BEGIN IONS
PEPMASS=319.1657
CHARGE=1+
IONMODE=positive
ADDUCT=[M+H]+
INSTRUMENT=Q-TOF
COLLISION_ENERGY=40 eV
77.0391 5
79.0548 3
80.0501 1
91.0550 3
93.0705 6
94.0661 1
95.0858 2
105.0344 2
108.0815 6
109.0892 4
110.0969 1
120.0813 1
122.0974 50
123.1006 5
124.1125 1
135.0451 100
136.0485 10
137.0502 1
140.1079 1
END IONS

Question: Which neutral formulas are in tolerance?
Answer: C10H22N8O2S (-0.7 ppm), C17H22N2O4 (+1.5 ppm), C12H23ClN6O2 (+4.2 ppm), C17H22F4O (-7.1 ppm); 34 CHNOPSFCl formulas within 10 ppm
Question: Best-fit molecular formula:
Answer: C17H22N2O4
Question: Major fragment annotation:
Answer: 135.0451 C8H7O2+; 122.0974 C8H12N+; 108.0815 C7H10N+; 93.0705 C7H9+; 77.0391 C6H5+
Question: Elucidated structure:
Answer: O=C(CN1CCC(O)(C2CC2)C1)NCc1ccc2c(c1)OCO2
